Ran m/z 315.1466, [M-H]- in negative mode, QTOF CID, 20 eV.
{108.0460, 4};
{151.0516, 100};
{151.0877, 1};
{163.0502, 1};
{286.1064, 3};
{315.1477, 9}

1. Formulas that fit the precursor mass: C8H22ClFN8O2 (+0.2 ppm), C16H20N4O3 (+1.1 ppm), C13H27ClF2N2S (-4.0 ppm), C12H16N10O (+9.6 ppm); 37 CHNOPSFCl formulas within 10 ppm
2. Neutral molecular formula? C16H20N4O3
3. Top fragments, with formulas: 286.1064 C14H14N4O3-; 151.0516 C7H7N2O2-; 108.0460 C6H6NO-
4. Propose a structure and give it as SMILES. CCc1n[nH]c(=O)c(CNC(=O)c2cc(C)cc(O)n2)c1CC
